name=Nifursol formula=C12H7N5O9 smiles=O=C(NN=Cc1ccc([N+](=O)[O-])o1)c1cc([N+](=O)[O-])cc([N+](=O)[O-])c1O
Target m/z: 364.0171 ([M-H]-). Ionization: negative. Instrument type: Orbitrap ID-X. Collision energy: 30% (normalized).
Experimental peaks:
181.9969:999[C6H2N2O5-] 183.0047:368[C6H3N2O5-] 226.0103:357[C7H4N3O6-] 364.0158:279[C12H6N5O9-] 45.9933:126[NO2-] 207.9999:79[C7H2N3O5-] 209.9917:60 139.9991:58 245.0201:41 64.0192:40[C4H2N-] 63.0113:29[C4HN-] 289.0098:27 197.9919:20
